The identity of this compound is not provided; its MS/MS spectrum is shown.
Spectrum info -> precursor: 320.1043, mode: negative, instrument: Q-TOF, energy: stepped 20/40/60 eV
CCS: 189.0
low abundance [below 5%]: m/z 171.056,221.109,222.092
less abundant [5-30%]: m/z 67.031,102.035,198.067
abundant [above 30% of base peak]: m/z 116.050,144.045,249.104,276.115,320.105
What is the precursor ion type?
[M-H]-
Suggest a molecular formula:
C18H15N3O3
Structure, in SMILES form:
O=C(O)c1ccc(C(=O)NCc2ccccc2-n2cccn2)cc1
